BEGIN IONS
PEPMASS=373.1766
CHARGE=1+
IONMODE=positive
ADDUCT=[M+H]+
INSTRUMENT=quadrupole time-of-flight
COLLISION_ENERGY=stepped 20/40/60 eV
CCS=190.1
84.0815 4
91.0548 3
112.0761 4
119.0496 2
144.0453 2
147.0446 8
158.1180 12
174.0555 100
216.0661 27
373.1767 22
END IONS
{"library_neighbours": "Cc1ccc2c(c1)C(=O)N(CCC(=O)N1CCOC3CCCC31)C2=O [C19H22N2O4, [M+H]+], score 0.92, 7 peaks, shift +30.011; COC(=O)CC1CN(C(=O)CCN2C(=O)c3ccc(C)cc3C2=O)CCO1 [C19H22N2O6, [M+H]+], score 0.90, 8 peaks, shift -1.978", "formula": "C20H24N2O5", "fragments": "216.0661 C12H10NO3+; 174.0555 C10H8NO2+; 158.1180 C8H16NO2+", "diagnostic_ions": "84.0815 = tetrahydropyridinium (piperidine type)", "rdbe": "10", "smiles": "CCOC(=O)C1CCCN(C(=O)CCN2C(=O)c3ccc(C)cc3C2=O)C1"}
